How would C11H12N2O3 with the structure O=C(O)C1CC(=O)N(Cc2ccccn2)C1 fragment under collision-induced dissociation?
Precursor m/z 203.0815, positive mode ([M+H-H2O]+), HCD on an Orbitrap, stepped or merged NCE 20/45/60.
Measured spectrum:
+++, 30-100%: 203.0813 [C11H11N2O2+] 171.0551 [C10H7N2O+] 110.0597 [C6H8NO+] 65.0383 | ++, 5-30%: 185.0707 [C11H9N2O+] 131.0599 [C8H7N2+] 116.0492 [C8H6N+] 95.0487 92.0492 [C6H6N+] 91.0538 89.0383
